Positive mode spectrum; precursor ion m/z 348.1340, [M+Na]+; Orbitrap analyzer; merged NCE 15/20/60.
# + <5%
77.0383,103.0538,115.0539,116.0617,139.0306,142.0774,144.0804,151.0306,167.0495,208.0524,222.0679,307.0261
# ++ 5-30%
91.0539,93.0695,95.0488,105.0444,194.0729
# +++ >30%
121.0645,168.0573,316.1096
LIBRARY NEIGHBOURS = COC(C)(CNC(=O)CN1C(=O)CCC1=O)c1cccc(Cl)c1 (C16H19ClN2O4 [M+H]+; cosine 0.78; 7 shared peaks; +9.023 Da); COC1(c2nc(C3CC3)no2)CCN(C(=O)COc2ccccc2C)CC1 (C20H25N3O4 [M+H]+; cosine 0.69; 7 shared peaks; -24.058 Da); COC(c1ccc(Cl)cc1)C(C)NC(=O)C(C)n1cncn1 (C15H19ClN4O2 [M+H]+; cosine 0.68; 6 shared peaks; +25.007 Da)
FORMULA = C17H24ClNO3
FRAGMENTS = 194.0729 C11H13ClN+; 168.0573 C9H11ClN+; 121.0645 C8H9O+; 95.0488 C6H7O+; 93.0695 C7H9+
